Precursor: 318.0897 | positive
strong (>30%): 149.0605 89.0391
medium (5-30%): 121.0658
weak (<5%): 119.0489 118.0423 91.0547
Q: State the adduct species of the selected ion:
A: [M+H]+
Q: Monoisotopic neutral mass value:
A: 317.0819
Q: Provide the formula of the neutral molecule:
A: C17H16ClNO3
Q: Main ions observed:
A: 149.0605 C9H9O2+, 121.0658 C8H9O+, 89.0391 C7H5+
Q: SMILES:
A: COCc1ccc(C(=O)N2CCOc3c(Cl)cccc32)cc1
Q: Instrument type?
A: Bruker timsTOF Pro 2
Q: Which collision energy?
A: 40 eV
Q: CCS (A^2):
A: 174.1
